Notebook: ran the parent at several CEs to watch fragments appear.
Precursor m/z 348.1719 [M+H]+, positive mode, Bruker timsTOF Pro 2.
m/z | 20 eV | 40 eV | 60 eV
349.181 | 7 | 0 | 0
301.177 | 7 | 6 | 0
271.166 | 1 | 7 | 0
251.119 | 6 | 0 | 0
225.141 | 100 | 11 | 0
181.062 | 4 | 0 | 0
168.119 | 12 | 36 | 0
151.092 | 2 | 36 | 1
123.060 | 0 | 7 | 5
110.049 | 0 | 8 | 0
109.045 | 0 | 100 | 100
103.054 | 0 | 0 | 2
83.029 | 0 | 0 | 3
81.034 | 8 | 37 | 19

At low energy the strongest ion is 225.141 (C12H18FN2O+), but at high energy 109.045 (C7H6F+) outgrows it.
{"fragments": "225.141 C12H18FN2O+, 168.119 C10H15FN+, 151.092 C10H12F+, 109.045 C7H6F+, 81.034 C5H5O+", "formula": "C18H22FN3O3", "name": "N-[2-(2-fluorophenyl)-2-methylpropyl]-2-({[(furan-2-yl)methyl]carbamoyl}amino)acetamide", "smiles": "N(Cc1ccco1)C(=O)NCC(=O)NCC(C)(C)c1ccccc1F"}
